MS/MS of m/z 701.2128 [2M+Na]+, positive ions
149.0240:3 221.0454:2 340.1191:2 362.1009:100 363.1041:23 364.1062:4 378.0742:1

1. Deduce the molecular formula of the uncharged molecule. C19H17NO5
2. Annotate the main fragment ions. 362.1009 C19H17NNaO5+, 149.0240 C8H5O3+
3. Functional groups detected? ester, amide, benzene ring
4. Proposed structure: CC(OC(=O)c1ccc2c(c1)OCO2)C(=O)N1CCc2ccccc21
5. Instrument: Bruker timsTOF Pro 2
6. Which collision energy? 20/40/60 eV combined
7. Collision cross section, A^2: 252.1
